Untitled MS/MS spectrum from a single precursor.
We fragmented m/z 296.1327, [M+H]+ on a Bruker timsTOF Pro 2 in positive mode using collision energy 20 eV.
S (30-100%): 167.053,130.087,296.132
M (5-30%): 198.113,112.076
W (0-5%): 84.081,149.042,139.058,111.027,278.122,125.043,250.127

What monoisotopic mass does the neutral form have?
295.1242
What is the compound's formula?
C15H21NO3S
Hydrogen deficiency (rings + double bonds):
6
Substructure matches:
carboxylic acid; amide; pyrrolidine; thiophene
What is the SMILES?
Cc1ccc(CCCC(=O)N2CCC(C)(C(=O)O)C2)s1
